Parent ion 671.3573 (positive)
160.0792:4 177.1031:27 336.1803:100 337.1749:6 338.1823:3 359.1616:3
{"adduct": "[2M+H]+", "formula": "C19H21N5O", "fragments": "336.1803 C19H22N5O+; 177.1031 C10H13N2O+", "rdbe": "12", "smiles": "Cc1cc(C)c(C#N)c(NCC2CC(=O)N(C)C2c2cccnc2)n1", "instrument": "Bruker timsTOF Pro 2", "collision_energy": "40 eV"}
